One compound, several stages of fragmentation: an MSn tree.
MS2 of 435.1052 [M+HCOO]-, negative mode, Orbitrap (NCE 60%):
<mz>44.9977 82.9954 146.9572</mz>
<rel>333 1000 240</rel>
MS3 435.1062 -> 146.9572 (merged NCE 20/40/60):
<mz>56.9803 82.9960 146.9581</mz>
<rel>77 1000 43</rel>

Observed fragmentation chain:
C20H23N2O5S2- -(C16H20N2O3)-> C4H3O2S2-
- Chemical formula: C19H22N2O3S2
- Tentative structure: O=C(Nc1ccc2c(c1)CCCN2S(=O)(=O)c1cccs1)C1CCCC1
